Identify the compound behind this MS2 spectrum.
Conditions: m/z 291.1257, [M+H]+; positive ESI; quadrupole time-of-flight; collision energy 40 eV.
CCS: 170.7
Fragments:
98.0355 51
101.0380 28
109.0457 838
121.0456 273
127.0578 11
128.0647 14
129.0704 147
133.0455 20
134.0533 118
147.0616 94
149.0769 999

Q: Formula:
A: C14H15FN4O2
Q: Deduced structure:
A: O=C(NCc1n[nH]c(=O)[nH]1)C1(c2cccc(F)c2)CCC1
